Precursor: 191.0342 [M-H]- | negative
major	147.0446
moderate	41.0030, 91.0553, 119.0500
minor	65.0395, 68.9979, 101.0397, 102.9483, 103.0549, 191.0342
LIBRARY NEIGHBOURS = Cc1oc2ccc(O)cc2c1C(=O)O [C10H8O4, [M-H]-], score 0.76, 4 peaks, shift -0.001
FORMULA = C10H8O4
FRAGMENTS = 147.0446 C9H7O2-, 91.0553 C7H7-, 41.0030 C2HO-
NEUTRAL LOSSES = CO2 (carbon dioxide) to 147.0446
GROUPS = carboxylic acid, phenol, benzene ring
SMILES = O=C(O)C1=Cc2cccc(O)c2OC1
INSTRUMENT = Orbitrap ID-X
COLLISION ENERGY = NCE 15/20/60 merged
